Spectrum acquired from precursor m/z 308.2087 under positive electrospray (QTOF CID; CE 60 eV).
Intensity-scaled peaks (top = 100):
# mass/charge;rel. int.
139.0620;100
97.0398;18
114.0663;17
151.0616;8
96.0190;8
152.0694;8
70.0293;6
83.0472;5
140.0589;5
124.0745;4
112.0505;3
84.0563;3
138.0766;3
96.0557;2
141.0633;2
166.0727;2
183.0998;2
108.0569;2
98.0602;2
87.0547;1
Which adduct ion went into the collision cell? [M+H]+
Formula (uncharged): C15H25N5O2
Deduced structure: CCCCC(CC)C(=O)N(C)Cc1nnc2n1CCNC2=O
